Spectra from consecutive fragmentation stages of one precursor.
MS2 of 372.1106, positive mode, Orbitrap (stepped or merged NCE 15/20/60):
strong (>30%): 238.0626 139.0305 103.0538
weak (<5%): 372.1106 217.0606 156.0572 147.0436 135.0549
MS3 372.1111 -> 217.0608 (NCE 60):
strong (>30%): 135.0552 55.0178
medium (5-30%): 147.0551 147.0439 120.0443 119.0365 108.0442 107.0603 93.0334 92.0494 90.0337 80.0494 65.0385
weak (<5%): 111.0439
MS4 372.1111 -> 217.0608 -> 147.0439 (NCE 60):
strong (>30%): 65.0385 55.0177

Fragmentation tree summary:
C19H19ClN3O3+ -(C8H10ClN)-> C11H9N2O3+
Adduct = [M+H]+
Formula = C19H18ClN3O3
Smiles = O=C(CCC(=O)Nc1noc2ccccc12)NCCc1ccc(Cl)cc1
Name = N-(1,2-BENZOXAZOL-3-YL)-N'-[2-(4-CHLOROPHENYL)ETHYL]BUTANEDIAMIDE
